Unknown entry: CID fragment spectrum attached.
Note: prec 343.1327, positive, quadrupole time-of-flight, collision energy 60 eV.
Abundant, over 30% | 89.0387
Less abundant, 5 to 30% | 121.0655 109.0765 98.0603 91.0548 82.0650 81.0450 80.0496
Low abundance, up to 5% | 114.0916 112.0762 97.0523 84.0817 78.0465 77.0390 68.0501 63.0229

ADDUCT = [M+H]+
FORMULA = C15H22N2O5S
SMILES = COCc1cccc(S(=O)(=O)N2CCCC2(COC)C(N)=O)c1
NAME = 2-(methoxymethyl)-1-[3-(methoxymethyl)benzenesulfonyl]pyrrolidine-2-carboxamide
